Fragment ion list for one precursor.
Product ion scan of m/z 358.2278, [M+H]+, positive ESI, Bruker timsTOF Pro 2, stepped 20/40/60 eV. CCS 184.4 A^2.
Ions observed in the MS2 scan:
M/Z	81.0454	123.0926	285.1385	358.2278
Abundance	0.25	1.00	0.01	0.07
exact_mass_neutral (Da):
357.2198
Molecular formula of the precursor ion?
C16H32N5O2S+
Exercise: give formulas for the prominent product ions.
123.0926 C7H11N2+; 81.0454 C4H5N2+
Going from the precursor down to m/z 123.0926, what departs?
C9H21N3O2S
Candidate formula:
C16H31N5O2S
Give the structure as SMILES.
CCCn1cc(CN2CCCN(S(=O)(=O)N(CC)CC)CC2)cn1
